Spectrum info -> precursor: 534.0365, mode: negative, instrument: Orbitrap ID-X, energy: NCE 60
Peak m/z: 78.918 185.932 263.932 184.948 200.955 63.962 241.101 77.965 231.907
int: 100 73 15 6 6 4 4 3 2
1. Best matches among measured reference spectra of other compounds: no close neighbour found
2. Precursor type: [M-H]-
3. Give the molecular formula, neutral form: C27H22BrNO4S
4. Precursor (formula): C27H21BrNO4S-
5. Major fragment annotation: 263.932 C7H7BrNO3S-, 78.918 Br-, 63.962 O2S-
6. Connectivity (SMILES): COc1ccc(Br)cc1S(=O)(=O)NC(=O)C=Cc1ccccc1Cc1ccc2ccccc2c1
